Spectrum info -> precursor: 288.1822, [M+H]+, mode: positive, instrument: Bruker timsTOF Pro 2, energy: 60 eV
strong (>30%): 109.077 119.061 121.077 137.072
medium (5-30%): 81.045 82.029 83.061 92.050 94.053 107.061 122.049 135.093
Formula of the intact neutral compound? C15H21N5O
Write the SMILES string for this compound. CCc1nn(C)cc1C(=O)NCC1CCn2ccnc2C1
